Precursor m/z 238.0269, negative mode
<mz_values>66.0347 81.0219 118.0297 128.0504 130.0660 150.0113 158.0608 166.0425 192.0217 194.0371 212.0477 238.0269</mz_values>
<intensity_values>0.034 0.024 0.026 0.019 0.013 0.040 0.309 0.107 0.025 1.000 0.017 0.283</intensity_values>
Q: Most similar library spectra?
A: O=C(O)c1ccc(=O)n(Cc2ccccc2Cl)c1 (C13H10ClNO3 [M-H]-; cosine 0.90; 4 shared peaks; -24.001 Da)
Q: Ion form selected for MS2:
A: [M-H]-
Q: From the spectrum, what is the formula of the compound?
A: C11H10ClNO3
Q: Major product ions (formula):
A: 194.0371 C10H9ClNO-, 166.0425 C9H9ClN-, 158.0608 C10H8NO-, 150.0113 C8H5ClN-, 66.0347 C4H4N-
Q: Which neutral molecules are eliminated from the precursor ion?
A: CO2 (carbon dioxide) to 194.0371
Q: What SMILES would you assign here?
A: O=C(O)c1ccc(Cl)c(N2CCCC2=O)c1
Q: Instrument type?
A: Orbitrap ID-X, MSn scans merged into one pseudo-MS2
Q: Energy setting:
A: merged NCE 20/30/40/60
